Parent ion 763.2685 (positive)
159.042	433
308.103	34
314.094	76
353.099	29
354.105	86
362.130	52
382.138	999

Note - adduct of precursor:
[2M+H]+
Monoisotopic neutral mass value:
381.1300
Formula:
C18H18F3N3O3
The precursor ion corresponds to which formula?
C36H37F6N6O6+
Which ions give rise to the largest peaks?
314.094 C16H13FN3O3+
Q: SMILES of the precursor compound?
O(CC)C(=O)N1CCc2nn(Cc3cccc(C(F)(F)F)c3)c(=O)cc2C1
State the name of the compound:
ethyl 3-oxo-2-{[3-(trifluoromethyl)phenyl]methyl}-2H,3H,5H,6H,7H,8H-pyrido[4,3-c]pyridazine-6-carboxylate
MS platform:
Bruker timsTOF Pro 2
Energy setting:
60 eV
Collision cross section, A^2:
262.1
